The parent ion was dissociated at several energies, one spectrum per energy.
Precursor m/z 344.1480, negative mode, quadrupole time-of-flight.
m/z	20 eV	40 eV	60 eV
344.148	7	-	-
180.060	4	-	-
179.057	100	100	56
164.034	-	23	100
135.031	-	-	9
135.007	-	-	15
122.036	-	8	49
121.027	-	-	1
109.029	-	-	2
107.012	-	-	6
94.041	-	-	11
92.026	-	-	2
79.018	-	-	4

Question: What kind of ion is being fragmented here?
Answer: [M-H]-
Question: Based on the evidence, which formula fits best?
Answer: C15H19N7O3
Question: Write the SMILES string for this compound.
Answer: Cc1nn(C)cc1NC(=O)CCn1cnc2c1c(=O)n(C)c(=O)n2C
